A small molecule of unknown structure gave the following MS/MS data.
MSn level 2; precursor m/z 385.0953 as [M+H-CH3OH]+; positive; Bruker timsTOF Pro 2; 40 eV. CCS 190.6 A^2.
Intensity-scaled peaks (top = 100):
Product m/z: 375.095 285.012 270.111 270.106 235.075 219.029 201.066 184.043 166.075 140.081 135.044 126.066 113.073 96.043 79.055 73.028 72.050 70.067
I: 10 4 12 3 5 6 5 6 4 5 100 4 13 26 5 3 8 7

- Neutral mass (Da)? 416.1139
- What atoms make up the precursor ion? C20H18ClN2O4+
- Fragment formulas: 270.111 C16H16NO3+, 135.044 C8H7O2+, 79.055 C6H7+
- Deduce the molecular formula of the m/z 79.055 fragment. C6H7+
- Seeing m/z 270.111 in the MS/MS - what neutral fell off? C4H2ClNO
- Neutral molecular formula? C21H21ClN2O5
- Anyone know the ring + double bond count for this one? 12
- Predicted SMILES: COC(=O)c1cc(CNC(=O)c2ccc(Cl)c(N3CCCC3=O)c2)ccc1OC
